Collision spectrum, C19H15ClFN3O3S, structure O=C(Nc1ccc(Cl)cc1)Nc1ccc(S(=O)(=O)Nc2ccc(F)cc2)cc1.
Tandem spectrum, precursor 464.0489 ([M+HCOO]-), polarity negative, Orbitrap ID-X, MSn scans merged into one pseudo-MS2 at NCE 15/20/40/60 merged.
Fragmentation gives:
79.9569	6	O3S-
91.0428	74	C6H5N-
107.0376	61
108.0256	11	C6H3FN-
110.0412	25	C6H5FN-
155.0044	52
172.9949	96
201.0830	10
265.0447	100
291.0242	14	C13H8FN2O3S-
418.0429	44	C19H14ClFN3O3S-
